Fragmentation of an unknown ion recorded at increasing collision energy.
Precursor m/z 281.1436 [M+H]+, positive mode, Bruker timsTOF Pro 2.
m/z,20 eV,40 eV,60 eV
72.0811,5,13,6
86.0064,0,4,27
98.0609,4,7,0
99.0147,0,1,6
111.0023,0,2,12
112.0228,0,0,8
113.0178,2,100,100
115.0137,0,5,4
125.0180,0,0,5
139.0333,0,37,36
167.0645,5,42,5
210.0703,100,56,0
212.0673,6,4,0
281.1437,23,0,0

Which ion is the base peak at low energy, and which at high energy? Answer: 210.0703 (C9H12N3OS+) and 113.0178 (C4H5N2S+), respectively.
{"formula": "C13H20N4OS", "smiles": "CN(C(=O)NC1CCN(c2nccs2)CC1)C1CC1"}
